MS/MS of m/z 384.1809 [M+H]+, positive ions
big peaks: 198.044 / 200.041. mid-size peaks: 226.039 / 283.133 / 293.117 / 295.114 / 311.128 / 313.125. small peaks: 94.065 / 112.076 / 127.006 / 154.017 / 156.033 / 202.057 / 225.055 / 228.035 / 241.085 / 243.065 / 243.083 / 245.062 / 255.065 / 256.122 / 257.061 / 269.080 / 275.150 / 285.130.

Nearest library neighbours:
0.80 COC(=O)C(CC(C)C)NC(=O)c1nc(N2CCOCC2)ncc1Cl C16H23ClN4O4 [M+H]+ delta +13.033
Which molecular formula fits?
C17H26ClN5O3
What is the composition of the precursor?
C17H27ClN5O3+
Structure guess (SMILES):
N(C)(C)C(=O)C(CC(C)C)NC(=O)c1nc(N2CCOCC2)ncc1Cl
Instrument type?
Bruker timsTOF Pro 2
Which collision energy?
40 eV
CCS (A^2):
194.4
